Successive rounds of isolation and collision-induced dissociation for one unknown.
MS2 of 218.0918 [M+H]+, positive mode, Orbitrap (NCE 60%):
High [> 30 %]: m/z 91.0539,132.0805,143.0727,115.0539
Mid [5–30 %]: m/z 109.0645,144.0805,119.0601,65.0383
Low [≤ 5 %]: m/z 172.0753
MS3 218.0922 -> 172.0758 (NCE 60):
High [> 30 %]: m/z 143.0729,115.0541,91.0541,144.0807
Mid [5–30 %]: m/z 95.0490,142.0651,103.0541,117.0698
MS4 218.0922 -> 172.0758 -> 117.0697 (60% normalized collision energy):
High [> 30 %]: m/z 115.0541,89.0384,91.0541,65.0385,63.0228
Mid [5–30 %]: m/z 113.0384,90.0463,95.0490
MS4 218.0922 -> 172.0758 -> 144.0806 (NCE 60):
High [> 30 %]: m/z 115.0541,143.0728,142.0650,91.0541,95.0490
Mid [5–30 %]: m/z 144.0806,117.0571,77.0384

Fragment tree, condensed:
C11H12N3O2+ -(H2N2O)-> C11H10NO+ -(C2HNO)-> C9H9+
C11H12N3O2+ -(H2N2O)-> C11H10NO+ -(CO)-> C10H10N+
formula: C11H11N3O2
smiles: Cc1ccc(-n2nnc(C(=O)O)c2C)cc1
